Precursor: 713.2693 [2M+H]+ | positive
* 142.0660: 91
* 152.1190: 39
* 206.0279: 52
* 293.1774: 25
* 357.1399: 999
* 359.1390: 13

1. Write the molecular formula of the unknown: C18H20N4O2S
2. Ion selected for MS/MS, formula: C36H41N8O4S2+
3. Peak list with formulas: 152.1190 C8H14N3+; 142.0660 C10H8N+
4. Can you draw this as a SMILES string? C1Cn2ccnc2CC1CNS(=O)(=O)Cc1cccc2cccnc12
5. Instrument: Bruker timsTOF Pro 2
6. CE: 20/40/60 eV combined
7. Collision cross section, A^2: 249.7
